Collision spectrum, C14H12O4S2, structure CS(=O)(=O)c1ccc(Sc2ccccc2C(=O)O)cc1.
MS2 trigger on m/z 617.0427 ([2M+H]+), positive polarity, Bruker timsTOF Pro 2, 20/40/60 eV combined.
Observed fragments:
Mid-size peaks, 5-30%: 184.035 [C12H8S+] 309.025 [C14H13O4S2+]
Big peaks, >30%: 212.030 [C13H8OS+] 291.015 [C14H11O3S2+]
